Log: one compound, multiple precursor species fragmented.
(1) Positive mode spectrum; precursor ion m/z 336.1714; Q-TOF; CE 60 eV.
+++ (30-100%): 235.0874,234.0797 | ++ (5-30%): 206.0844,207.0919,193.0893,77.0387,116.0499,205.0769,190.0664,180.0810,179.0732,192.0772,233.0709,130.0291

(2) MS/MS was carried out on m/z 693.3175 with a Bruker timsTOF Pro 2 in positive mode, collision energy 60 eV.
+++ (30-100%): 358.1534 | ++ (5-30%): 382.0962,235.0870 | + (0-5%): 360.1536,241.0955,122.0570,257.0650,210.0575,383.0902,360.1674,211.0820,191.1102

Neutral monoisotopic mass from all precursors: 335.1641 from 336.1714 as [M+H]+; 335.1641 from 693.3175 as [2M+Na]+.
Formula	C20H21N3O2
Fragments	from the [2M+Na]+ precursor, 358.1534 C20H21N3NaO2+; 235.0870 C15H11N2O+
Smiles	N#Cc1ccccc1CNc1ccccc1C(=O)N1CCCC1CO
